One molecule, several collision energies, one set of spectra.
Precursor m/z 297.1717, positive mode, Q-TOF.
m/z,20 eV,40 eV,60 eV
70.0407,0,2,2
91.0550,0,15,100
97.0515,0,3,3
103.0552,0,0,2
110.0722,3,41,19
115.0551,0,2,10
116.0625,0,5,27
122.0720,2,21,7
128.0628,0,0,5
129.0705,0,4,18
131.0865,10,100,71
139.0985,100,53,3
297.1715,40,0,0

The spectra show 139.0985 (C6H11N4+) as the strongest signal at low energy, with 91.0550 (C7H7+) taking its place at high energy.
ADDUCT	[M+H]+
FRAGMENTS	139.0985 C6H11N4+; 131.0865 C10H11+; 129.0705 C10H9+; 122.0720 C6H8N3+; 116.0625 C9H8+; 110.0722 C5H8N3+; 91.0550 C7H7+
FORMULA	C17H20N4O
SMILES	C1Cc2ccccc2C(C(=O)NCc2nncn2C2CC2)C1
NAME	N-[(4-cyclopropyl-4H-1,2,4-triazol-3-yl)methyl]-1,2,3,4-tetrahydronaphthalene-1-carboxamide
